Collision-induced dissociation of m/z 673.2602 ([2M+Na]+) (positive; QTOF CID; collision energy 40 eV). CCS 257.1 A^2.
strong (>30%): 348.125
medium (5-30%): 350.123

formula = C16H23NO4S
